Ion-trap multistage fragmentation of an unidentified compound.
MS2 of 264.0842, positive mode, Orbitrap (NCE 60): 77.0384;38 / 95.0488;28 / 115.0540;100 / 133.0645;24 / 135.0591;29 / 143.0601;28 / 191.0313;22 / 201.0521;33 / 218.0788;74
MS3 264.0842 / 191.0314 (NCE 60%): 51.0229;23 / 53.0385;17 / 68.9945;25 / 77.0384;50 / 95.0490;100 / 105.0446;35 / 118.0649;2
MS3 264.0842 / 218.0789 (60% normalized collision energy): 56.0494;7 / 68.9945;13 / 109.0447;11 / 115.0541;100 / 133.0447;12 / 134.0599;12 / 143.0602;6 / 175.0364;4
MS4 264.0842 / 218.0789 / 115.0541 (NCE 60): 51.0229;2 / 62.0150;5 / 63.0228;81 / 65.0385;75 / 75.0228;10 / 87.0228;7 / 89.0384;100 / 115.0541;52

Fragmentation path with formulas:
C11H13F3NO3+, minus CH2O2 gives C10H11F3NO+, minus CH4F3NO gives C9H7+
Adduct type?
[M+H]+
Composition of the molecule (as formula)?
C11H12F3NO3
Enter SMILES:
CC(N)(Cc1ccc(OC(F)(F)F)cc1)C(=O)O
